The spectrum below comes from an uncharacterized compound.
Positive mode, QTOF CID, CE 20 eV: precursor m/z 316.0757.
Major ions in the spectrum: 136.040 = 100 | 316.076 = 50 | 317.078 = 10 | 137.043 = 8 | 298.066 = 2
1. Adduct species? [M+H]+
2. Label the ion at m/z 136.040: C7H6NO2+
3. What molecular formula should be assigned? C15H13N3O3S
4. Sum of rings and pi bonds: 11
5. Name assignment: 6-methoxy-N-(6-methoxy-1,3-benzothiazol-2-yl)pyridine-3-carboxamide
6. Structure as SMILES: COc1ccc2nc(NC(=O)c3ccc(OC)nc3)sc2c1
